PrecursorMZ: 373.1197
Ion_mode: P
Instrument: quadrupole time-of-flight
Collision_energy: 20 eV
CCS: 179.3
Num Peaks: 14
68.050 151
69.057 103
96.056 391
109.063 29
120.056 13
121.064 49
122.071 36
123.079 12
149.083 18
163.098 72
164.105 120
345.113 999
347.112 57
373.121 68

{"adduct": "[M+H]+", "formula": "C15H16N8O2S", "name": "2-{4-[3-(1H-1,2,3,4-tetrazol-1-yl)benzenesulfonyl]piperazin-1-yl}pyrazine", "smiles": "O=S(=O)(c1cccc(-n2cnnn2)c1)N1CCN(c2cnccn2)CC1"}
